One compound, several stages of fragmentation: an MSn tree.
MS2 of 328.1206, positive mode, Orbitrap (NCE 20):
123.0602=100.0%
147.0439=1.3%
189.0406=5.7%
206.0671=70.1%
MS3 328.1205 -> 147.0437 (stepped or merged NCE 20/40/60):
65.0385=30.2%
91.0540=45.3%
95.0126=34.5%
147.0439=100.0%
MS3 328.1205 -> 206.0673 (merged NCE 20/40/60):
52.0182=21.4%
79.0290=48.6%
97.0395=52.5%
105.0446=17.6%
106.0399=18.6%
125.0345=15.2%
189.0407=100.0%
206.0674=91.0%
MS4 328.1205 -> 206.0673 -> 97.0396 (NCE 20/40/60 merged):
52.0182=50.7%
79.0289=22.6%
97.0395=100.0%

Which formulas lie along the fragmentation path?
C16H15FN5O2+ -(C8H7F)-> C8H8N5O2+
Q: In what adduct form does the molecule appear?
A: [M+H]+
Q: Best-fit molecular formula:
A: C16H14FN5O2
Q: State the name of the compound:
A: N-[1-(4-FLUOROPHENYL)ETHYL]-2-[5-(PYRAZIN-2-YL)-1,3,4-OXADIAZOL-2-YL]ACETAMIDE
Q: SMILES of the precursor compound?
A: CC(NC(=O)Cc1nnc(-c2cnccn2)o1)c1ccc(F)cc1
